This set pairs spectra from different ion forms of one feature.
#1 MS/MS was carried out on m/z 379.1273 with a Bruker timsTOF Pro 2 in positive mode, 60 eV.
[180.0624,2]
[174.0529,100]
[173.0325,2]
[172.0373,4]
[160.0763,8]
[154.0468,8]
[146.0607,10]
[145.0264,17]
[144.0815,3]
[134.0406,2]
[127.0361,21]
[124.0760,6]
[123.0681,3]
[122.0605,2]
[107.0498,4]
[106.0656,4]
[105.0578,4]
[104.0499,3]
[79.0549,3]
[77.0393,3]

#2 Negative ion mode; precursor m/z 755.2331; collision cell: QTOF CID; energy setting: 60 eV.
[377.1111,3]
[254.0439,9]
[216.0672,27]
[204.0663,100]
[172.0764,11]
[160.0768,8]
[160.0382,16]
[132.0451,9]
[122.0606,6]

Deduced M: 378.1200 from 379.1273 as [M+H]+; 378.1202 from 755.2331 as [2M-H]-.
Q: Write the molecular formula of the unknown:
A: C19H17F3N2O3
Q: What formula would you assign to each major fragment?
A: from the [2M-H]- precursor, 254.0439 C12H7F3NO2-, 204.0663 C11H10NO3-, 172.0764 C11H10NO-, 160.0382 C7H5F3N-, 132.0451 C8H6NO-
Q: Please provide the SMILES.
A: Cc1ccc(NC(=O)C2CC(=O)N(c3cccc(C(F)(F)F)c3)C2)c(O)c1
